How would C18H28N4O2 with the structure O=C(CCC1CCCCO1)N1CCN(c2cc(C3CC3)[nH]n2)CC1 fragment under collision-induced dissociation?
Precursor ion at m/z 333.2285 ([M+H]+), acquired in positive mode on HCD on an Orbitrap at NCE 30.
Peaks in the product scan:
mass_to_charge <- c(81.070, 85.028, 95.085, 97.065, 123.080, 141.091, 193.145, 333.228)
relInt <- c(7, 2, 10, 8, 19, 48, 100, 17)
assignment <- c("C6H9+", "C4H5O2+", "C7H11+", "C6H9O+", "C8H11O+", "C8H13O2+", "C10H17N4+", "C18H29N4O2+")
